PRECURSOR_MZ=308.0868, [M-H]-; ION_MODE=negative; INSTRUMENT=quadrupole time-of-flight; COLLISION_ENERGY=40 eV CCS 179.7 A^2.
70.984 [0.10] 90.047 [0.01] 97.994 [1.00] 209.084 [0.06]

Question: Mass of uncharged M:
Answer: 309.0936
Question: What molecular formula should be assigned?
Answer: C17H15N3OS
Question: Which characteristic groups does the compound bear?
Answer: amide, thioether, benzene ring, imidazole
Question: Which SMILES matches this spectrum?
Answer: O=C(Nc1ccccc1)c1ccc(CSc2ncc[nH]2)cc1
